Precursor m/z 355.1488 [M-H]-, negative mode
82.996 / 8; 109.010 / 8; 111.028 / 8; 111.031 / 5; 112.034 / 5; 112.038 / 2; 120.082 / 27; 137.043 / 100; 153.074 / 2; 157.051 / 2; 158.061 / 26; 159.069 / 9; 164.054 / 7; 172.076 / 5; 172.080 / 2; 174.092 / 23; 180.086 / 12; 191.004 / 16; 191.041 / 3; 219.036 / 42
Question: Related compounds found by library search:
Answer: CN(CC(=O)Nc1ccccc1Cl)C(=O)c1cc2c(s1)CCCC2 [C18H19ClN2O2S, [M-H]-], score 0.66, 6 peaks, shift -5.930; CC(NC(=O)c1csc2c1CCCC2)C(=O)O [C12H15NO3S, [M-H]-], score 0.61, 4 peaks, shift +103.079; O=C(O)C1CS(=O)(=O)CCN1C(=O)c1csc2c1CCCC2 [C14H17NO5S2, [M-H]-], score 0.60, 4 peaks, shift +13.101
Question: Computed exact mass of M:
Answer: 356.1558
Question: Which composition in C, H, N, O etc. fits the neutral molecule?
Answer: C20H24N2O2S
Question: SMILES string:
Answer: Cc1ccc(C)c(NC(=O)CN(C)C(=O)c2csc3c2CCCC3)c1
Question: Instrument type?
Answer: Bruker timsTOF Pro 2
Question: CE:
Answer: 60 eV
Question: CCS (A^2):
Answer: 191.5
